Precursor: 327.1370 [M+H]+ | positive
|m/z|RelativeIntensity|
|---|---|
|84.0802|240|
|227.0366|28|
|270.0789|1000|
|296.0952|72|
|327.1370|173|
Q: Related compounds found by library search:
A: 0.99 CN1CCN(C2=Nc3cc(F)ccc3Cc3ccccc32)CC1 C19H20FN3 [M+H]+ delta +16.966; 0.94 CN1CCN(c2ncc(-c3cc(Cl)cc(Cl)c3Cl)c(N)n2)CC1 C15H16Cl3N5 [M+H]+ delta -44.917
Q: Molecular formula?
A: C18H19ClN4
Q: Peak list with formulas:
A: 296.0952 C17H15ClN3+, 270.0789 C15H13ClN3+, 84.0802 C5H10N+
Q: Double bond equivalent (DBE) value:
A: 11
Q: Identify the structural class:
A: Benzodiazepines / Dibenzodiazepines
Q: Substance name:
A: clozapine
Q: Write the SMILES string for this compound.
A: N1(C2=Nc3cc(Cl)ccc3Nc3ccccc32)CCN(C)CC1
Q: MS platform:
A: Orbitrap ID-X
Q: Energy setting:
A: NCE 30%
